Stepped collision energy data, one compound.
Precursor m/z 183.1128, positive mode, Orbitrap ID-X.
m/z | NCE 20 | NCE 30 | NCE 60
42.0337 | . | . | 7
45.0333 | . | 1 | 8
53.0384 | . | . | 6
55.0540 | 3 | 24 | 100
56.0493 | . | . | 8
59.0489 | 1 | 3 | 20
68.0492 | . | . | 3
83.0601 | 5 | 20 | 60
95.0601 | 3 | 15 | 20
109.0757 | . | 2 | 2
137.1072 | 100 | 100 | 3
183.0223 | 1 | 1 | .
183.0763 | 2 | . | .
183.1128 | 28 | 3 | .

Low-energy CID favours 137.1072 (C8H13N2+), whereas high-energy CID favours 55.0540 (C4H7+).
ADDUCT: [M+H]+
FRAGMENTS: 137.1072 C8H13N2+, 95.0601 C5H7N2+, 83.0601 C4H7N2+, 59.0489 C3H7O+, 55.0540 C4H7+
FORMULA: C9H14N2O2
SMILES: Cc1cnn(C(C(=O)O)C(C)C)c1
